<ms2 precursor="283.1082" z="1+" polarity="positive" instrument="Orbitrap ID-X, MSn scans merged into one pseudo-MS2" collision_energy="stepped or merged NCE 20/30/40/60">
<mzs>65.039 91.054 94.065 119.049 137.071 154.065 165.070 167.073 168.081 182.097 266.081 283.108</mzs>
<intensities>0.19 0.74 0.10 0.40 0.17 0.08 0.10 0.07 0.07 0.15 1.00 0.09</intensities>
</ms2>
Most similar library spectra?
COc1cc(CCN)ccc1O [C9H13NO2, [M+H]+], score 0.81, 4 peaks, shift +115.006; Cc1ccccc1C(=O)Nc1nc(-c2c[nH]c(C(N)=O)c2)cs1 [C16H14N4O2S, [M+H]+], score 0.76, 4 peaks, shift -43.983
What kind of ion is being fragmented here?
[M+H]+
Which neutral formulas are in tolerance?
C9H14N8OS (-0.7 ppm), C9H20ClN4O2P (-1.1 ppm), C16H14N2O3 (+1.7 ppm), C12H18F3O2P (+4.5 ppm); 17 CHNOPSFCl formulas within 5 ppm
Identify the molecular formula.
C16H14N2O3
Motif-indicating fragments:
91.054 = benzyl/tropylium
Rings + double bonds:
11
Which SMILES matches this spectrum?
NC(=O)c1cccc(NC(=O)C2COc3ccccc32)c1
